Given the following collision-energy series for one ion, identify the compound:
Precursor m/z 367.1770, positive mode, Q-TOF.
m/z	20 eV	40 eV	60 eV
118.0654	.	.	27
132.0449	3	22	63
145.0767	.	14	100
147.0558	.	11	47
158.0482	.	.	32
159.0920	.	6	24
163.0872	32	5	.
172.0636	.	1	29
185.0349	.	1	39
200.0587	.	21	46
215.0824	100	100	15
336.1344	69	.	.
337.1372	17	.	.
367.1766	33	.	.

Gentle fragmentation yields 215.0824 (C12H11N2O2+) as the main ion, while stronger fragmentation makes 145.0767 (C9H9N2+) the main ion.
adduct: [M+H]+
formula: C20H22N4O3
smiles: CNC(=O)c1ccccc1NCC(=O)N1c2ccccc2NC(=O)CC1C
